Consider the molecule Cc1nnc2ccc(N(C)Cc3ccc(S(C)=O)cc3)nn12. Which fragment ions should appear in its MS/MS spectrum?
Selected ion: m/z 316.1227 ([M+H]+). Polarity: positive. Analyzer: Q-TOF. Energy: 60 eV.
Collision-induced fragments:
| m/z | rel. int. | ion |
|---|---|---|
| 162.078 | 100 | C7H8N5+ |
| 139.021 | 3 | C7H7OS+ |
| 135.067 | 93 | C6H7N4+ |
| 134.059 | 8 |  |
| 108.056 | 3 |  |
| 95.049 | 4 |  |
| 94.040 | 4 |  |
| 93.045 | 4 |  |
| 91.055 | 5 | C7H7+ |
| 79.030 | 4 |  |
